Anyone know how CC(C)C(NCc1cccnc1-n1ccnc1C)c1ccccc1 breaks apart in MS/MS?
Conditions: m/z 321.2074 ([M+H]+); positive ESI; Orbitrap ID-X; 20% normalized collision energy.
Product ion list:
91.0541:8[C7H7+] 133.1012:9[C10H13+] 172.0870:2[C10H10N3+] 189.1134:21[C10H13N4+] 321.2071:100[C20H25N4+]
